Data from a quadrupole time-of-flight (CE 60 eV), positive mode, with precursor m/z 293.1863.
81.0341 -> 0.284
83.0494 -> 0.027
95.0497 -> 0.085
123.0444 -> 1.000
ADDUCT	[M+H]+
FORMULA	C16H24N2O3
FRAGMENTS	123.0444 C7H7O2+, 95.0497 C6H7O+, 81.0341 C5H5O+
SMILES	CCN1CCN(C(=O)c2cc(C)oc2C)CC12CCOC2
